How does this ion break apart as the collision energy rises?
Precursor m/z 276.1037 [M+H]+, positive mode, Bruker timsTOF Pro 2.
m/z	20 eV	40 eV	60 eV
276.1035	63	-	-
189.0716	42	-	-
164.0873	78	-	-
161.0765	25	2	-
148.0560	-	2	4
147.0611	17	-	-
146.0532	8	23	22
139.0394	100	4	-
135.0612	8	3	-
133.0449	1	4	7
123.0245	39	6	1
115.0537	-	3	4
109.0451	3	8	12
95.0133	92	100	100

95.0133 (C5H3O2+) becomes the base peak at high energy, while 139.0394 (C7H7O3+) holds that role at low energy.
1. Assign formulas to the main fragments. 164.0873 C10H11FN+; 147.0611 C10H8F+; 146.0532 C10H7F+; 139.0394 C7H7O3+; 123.0245 C7H4FO+; 109.0451 C7H6F+; 95.0133 C5H3O2+
2. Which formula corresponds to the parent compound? C15H14FNO3
3. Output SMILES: O=C(c1ccco1)N1CCOC(c2ccc(F)cc2)C1
